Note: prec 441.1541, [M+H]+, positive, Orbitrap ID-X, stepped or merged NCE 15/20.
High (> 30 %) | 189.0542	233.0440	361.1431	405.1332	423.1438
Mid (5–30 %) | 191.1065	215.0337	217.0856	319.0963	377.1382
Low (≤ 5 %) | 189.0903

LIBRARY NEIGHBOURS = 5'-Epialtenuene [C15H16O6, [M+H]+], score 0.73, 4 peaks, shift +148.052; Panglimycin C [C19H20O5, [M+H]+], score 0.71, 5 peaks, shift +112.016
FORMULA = C24H24O8
CLASS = Phenylpropanoids and polyketides > Depsides and depsidones
SMILES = CC=C(C)c1cc(OC)c(C)c2c1Oc1c(CO)c(O)cc(C(C)=CC(=O)O)c1C(=O)O2
NAME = Auranticin A
REPORTED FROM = Pycnidiophora aurantiaca
